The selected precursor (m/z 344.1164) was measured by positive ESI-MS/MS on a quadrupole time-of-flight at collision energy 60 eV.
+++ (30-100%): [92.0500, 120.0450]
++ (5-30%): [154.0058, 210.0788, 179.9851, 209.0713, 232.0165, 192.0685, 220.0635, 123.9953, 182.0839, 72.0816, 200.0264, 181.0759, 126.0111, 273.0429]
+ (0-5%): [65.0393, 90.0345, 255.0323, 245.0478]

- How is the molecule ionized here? [M+H]+
- Molecular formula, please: C18H18ClN3O2
- In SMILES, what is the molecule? Cc1ncccc1C(=O)Nc1cc(Cl)ccc1C(=O)N1CCCC1
- What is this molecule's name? N-[5-chloro-2-(pyrrolidine-1-carbonyl)phenyl]-2-methylpyridine-3-carboxamide
